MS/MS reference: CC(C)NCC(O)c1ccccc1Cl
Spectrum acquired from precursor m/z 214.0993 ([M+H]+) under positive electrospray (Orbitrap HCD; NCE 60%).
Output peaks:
# peak_mz	Relative intensity	annotation
41.0385	0.055	C3H5+
43.0541	0.051	C3H7+
91.0540	0.433	C7H7+
102.0462	0.025	C8H6+
117.0572	0.076	C8H7N+
118.0649	0.755	C8H8N+
119.0728	1.000	C8H9N+
137.0152	0.026	C8H6Cl+
154.0418	0.182	C8H9ClN+
